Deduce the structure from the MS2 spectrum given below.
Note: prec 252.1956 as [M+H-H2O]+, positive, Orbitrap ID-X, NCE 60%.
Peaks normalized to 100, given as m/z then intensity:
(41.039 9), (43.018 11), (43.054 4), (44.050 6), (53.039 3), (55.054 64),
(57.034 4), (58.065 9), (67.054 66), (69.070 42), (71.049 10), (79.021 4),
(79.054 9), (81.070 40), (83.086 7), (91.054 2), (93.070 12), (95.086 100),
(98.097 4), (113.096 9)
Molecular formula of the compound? C15H27NO3
Structure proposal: CC(NC(=O)CC1(O)CCCCC1)C1CCOCC1
